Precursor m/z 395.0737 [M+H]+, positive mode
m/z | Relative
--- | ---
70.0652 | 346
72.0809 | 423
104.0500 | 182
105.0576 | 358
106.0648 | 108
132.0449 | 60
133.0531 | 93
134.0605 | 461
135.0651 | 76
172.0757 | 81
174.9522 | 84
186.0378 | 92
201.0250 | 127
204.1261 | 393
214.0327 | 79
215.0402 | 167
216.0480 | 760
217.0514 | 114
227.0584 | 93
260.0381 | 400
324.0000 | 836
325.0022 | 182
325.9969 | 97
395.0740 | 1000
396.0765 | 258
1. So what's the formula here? C17H18N2O5S2
2. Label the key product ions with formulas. 324.0000 C13H10NO5S2+, 204.1261 C12H16N2O+, 134.0605 C8H8NO+, 105.0576 C7H7N+, 72.0809 C4H10N+
3. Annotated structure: c1c(S(=O)(=O)Nc2c(C)cccc2C(=O)N2CCCC2)csc1C(=O)O
4. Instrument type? Bruker timsTOF Pro 2
5. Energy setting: stepped 20/40/60 eV
6. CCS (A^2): 186.1
